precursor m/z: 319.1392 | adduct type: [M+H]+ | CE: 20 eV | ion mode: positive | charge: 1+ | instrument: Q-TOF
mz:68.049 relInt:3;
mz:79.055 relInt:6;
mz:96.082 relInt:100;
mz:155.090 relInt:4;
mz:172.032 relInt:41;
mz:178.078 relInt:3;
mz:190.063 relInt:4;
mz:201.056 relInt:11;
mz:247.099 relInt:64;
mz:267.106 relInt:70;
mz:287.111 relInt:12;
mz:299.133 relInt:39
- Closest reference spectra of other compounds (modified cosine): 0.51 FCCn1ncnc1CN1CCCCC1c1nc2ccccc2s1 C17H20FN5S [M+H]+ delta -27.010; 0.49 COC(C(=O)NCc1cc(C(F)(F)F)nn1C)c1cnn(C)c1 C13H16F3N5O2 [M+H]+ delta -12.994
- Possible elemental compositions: C15H18N4O4 (-2.8 ppm), C13H17F3N4O2 (+4.9 ppm), C8H24ClN6O3P (-5.3 ppm), C16H16F2N4O (+8.5 ppm), C12H21F3O6 (+9.1 ppm); 47 CHNOPSFCl formulas within 10 ppm
- State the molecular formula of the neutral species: C13H17F3N4O2
- What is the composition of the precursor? C13H18F3N4O2+
- Fragmentation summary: 299.133 C13H17F2N4O2+, 287.111 C12H14F3N4O+, 247.099 C12H12FN4O+, 172.032 C6H4F2N3O+, 96.082 C6H10N+
- Give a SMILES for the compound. COCC1=CCN(C(=O)Nc2cn(C)nc2C(F)(F)F)CC1
